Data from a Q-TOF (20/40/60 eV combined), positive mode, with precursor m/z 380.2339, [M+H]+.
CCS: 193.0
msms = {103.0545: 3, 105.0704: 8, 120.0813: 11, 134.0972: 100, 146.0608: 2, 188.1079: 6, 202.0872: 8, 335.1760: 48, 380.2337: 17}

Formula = C23H29N3O2
Smiles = C1(=O)CC(C(=O)NCC(c2ccccc2)N(C)C)CN1c1cccc(C)c1C
